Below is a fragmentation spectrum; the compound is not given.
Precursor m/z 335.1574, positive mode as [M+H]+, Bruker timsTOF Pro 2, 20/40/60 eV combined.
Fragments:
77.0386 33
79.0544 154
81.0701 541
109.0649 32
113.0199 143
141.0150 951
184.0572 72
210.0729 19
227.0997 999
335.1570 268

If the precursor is [M+H]+, then M = 335.1574 - 1.0073 = 334.1501 Da.
Elemental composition C18H20F2N2O2 (+2.5 ppm, RDBE 9), picked from 51 formulas within 10 ppm.
Working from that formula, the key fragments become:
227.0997 C11H13F2N2O+, loss of C7H8O
141.0150 C7H3F2O+, loss of C11H18N2O
113.0199 C6H3F2+, loss of C12H18N2O2
81.0701 C6H9+, loss of C12H12F2N2O2
79.0544 C6H7+, loss of C12H14F2N2O2
Proposed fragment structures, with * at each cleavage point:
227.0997 *N1CCN(C(=O)c2ccc(F)cc2F)CC1
141.0150 *C(=O)c1ccc(F)cc1F
113.0199 *c1ccc(F)cc1F
81.0701 *C1CC=CCC1
The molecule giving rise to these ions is O=C(c1ccc(F)cc1F)N1CCN(C(=O)C2CC=CCC2)CC1 (C18H20F2N2O2).
